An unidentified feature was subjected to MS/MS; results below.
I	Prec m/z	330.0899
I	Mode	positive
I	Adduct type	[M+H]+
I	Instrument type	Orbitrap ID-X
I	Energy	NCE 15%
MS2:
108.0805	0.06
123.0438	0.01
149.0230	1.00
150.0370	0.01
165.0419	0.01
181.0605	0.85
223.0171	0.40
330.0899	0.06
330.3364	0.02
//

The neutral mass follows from [M+H]+ as 330.0899 - 1.0073 = 329.0826 Da.
37 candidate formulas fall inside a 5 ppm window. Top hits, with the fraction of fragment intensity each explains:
C12H19F3NO2PS 0.0 ppm, 100%
C14H17F2N3S2 -1.7 ppm, 99%
C16H15N3O3S -2.4 ppm, 100%
C16H12FN3O4 +4.4 ppm, 99%
C16H15N3O3S or C12H19F3NO2PS? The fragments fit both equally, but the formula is C16H15N3O3S (-2.4 ppm, RDBE 11).
Fragments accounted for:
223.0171 C9H7N2O3S+, loss of C7H9N
181.0605 C8H9N2O3+, loss of C8H7NS
149.0230 C8H5O3+, loss of C8H11N3S
108.0805 C7H10N+, loss of C9H6N2O3S
Verdict: 2-(1,3-benzodioxol-5-ylcarbonyl)-N-(3-methylphenyl)hydrazinecarbothioamide, formula C16H15N3O3S, SMILES Cc1cccc(NC(=S)NNC(=O)c2ccc3c(c2)OCO3)c1.
